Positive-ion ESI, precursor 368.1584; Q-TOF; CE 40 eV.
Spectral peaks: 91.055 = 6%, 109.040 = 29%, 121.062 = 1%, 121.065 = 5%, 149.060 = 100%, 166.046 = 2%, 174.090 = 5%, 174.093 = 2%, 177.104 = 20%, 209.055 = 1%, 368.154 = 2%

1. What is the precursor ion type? [M+Na]+
2. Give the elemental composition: C18H23N3O4
3. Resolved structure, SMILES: COc1cc(C(=O)N2CCOCC2c2noc(C(C)C)n2)ccc1C
